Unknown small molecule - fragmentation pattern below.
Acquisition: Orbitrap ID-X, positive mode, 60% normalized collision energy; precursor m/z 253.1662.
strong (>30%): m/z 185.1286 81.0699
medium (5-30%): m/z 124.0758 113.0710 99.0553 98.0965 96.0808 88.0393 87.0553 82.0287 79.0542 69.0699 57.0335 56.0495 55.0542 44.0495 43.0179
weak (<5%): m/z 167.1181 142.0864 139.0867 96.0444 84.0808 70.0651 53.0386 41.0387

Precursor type [M+H]+; M(neutral) = 253.1662 - 1.0073 = 252.1589 Da.
The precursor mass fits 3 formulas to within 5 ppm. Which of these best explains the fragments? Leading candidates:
C12H20N4O2 +1.2 ppm, 100%
C9H21FN4O3 -3.4 ppm, 36%
C7H21ClN8 +4.6 ppm, 20%
Top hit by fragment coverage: C12H20N4O2 [+1.2 ppm, RDBE 5]
Annotated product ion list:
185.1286 C9H17N2O2+, loss of C3H4N2
98.0965 C6H12N+, loss of C6H9N3O2
81.0699 C6H9+, loss of C6H12N4O2
79.0542 C6H7+, loss of C6H14N4O2
55.0542 C4H7+, loss of C8H14N4O2
44.0495 C2H6N+, loss of C10H15N3O2
43.0179 C2H3O+, loss of C10H18N4O
Possible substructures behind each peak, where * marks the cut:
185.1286 *CCNC(=O)N1CCCC(CO)C1
98.0965 *CC1CCCN(*)C1
Verdict: C1CCC(CO)CN1C(=O)NCCn1ccnc1 (formula C12H20N4O2).
